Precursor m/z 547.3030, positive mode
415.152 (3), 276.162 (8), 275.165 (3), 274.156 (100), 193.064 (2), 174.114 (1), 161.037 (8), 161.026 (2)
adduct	[2M+H]+
formula	C15H19N3O2
precursor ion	C30H39N6O4+
smiles	O=C(c1ccc2[nH]c(=O)[nH]c2c1)N1CCCCCCC1
name	5-(azocane-1-carbonyl)-2,3-dihydro-1H-1,3-benzodiazol-2-one
instrument	Bruker timsTOF Pro 2
collision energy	40 eV
ccs	218.9
